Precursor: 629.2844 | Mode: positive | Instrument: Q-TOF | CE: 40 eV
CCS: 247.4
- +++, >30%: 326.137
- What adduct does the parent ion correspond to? [2M+Na]+
- Formula: C17H21NO4
- Major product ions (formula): 326.137 C17H21NNaO4+
